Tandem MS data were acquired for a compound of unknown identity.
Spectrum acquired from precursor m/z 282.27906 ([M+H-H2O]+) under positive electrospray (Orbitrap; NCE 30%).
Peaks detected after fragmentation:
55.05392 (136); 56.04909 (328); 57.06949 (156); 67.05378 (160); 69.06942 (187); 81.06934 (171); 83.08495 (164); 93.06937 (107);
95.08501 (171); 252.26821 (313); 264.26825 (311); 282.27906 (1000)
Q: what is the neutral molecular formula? C18H37NO2
Inferred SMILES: CCCCCCCCCCCCCC=CC(O)C(N)CO
Name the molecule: sphingosine
Taxa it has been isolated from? Homo sapiens
